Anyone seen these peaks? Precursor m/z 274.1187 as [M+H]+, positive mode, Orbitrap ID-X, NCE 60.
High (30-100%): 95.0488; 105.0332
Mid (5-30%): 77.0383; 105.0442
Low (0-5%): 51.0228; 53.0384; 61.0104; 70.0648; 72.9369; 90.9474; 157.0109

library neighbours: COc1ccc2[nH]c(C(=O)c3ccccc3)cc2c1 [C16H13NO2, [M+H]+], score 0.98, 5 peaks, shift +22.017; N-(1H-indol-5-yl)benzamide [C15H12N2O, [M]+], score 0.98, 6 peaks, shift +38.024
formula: C14H15N3O3
groups: amide; benzene ring; piperidine
smiles: O=C(c1ccccc1)N1CCC(c2n[nH]c(=O)o2)CC1
